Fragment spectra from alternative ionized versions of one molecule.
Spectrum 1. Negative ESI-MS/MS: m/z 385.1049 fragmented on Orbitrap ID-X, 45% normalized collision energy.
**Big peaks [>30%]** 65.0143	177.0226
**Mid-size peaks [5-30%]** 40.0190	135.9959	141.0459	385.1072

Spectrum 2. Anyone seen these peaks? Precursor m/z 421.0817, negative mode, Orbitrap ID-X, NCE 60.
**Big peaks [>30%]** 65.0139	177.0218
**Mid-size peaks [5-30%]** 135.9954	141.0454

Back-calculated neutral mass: 386.1122 from 385.1049 as [M-H]-; 386.1123 from 421.0817 as [M+Cl]-.
Formula	C17H18ClF3N4O
Fragments	from the [M-H]- precursor, 177.0226 C9H6ClN2-, 141.0459 C9H5N2-, 65.0143 C3HN2-, 40.0190 C2H2N-
Smiles	O=C(NCC1CCN(CC(F)(F)F)C1)c1cc(-c2ccccc2Cl)n[nH]1
